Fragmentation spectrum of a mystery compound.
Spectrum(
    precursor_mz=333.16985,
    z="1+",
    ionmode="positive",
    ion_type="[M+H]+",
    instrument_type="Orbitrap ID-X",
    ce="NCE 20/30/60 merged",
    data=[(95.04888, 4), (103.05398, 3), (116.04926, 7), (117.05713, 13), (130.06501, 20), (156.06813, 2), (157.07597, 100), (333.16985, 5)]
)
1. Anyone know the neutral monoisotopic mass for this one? 332.1637
2. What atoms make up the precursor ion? C20H21N4O+
3. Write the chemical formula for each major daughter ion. 157.07597 C10H9N2+, 130.06501 C9H8N+, 117.05713 C8H7N+, 116.04926 C8H6N+
4. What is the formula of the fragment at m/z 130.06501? C9H8N+
5. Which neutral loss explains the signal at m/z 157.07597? C10H12N2O
6. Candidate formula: C20H20N4O
7. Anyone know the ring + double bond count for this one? 13
8. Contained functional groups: lactam, aniline nitrogen, benzene ring, pyrazole
9. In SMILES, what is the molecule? O=C1CCCc2cc(NCc3ccn(-c4ccccc4)n3)ccc2N1
